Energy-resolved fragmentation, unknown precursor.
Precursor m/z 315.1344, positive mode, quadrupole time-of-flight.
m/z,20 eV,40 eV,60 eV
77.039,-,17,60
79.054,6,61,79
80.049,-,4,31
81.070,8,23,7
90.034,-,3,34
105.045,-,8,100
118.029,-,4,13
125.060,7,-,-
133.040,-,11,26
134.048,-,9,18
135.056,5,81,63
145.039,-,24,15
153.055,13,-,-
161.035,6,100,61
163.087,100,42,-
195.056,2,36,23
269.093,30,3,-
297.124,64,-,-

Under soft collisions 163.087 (C9H11N2O+) leads; under hard collisions 105.045 (C6H5N2+) leads.
Question: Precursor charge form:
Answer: [M+H]+
Question: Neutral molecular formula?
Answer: C17H18N2O4
Question: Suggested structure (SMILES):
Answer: CCOc1ccc(C#N)cc1NC(=O)C1CC=CCC1C(=O)O
